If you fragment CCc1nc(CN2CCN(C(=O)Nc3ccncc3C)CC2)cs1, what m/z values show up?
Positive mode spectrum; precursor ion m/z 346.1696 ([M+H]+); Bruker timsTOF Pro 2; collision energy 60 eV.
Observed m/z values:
abundant, > 30 %: 135.056 [C7H7N2O+]
less abundant, 5–30 %: 154.089, 209.085 [C9H13N4S+], 228.057
Collision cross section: 219.4
